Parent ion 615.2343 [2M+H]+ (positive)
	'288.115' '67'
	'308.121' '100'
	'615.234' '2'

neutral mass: 307.1132
formula: C15H15F2N3O2
instrument: Bruker timsTOF Pro 2
collision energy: 20 eV
ccs: 223.6
